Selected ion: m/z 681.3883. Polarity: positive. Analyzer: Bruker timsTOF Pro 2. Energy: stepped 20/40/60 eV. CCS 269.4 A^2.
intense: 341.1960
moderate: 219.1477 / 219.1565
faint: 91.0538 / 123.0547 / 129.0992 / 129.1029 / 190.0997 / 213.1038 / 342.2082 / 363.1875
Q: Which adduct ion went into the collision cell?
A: [2M+H]+
Q: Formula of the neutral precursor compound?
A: C19H24N4O2
Q: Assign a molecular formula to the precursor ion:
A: C38H49N8O4+
Q: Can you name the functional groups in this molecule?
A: amide, tertiary amine, benzene ring, morpholine, pyrrolidine, pyrazole
Q: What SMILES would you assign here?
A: Cc1cc(CC(=O)N2CC3OCCN(Cc4ccccc4)C3C2)n[nH]1
